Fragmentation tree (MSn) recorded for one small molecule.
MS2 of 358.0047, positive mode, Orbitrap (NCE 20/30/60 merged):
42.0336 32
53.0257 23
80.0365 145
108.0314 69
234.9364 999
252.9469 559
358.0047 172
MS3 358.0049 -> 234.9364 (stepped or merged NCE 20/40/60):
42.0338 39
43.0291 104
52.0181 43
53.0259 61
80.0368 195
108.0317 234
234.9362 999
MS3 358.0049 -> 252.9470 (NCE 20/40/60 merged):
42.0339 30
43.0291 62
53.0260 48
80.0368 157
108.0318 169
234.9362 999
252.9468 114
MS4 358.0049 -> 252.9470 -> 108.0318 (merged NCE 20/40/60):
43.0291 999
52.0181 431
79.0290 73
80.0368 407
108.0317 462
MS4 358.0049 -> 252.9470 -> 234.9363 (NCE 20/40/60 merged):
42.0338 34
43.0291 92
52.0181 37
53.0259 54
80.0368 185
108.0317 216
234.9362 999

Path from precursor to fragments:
C12H13IN3O2+ -(C7H9NO)-> C5H4IN2O+
{"adduct": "[M+H]+", "formula": "C12H12IN3O2", "smiles": "COc1cccc(NC(=O)c2nn(C)cc2I)c1"}
